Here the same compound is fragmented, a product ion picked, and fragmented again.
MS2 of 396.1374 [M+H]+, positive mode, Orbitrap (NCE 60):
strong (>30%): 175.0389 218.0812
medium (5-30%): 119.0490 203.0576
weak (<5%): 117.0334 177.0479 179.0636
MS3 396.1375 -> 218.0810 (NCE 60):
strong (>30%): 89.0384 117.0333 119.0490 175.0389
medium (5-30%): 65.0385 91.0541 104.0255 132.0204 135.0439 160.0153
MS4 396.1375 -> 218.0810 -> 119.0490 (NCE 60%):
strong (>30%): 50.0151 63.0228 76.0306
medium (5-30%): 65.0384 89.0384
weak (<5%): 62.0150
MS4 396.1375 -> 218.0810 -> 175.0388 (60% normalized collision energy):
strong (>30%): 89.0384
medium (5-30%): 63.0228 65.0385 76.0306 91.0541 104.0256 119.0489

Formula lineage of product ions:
C21H22N3O3S+ -(C9H10N2S)-> C12H12NO3+ -(C4H5NO2)-> C8H7O+
C21H22N3O3S+ -(C9H10N2S)-> C12H12NO3+ -(C2H5N)-> C10H7O3+
formula	C21H21N3O3S
smiles	COc1cccc2cc(C(=O)NCCn3nc(C)c(-c4ccsc4)c3C)oc12
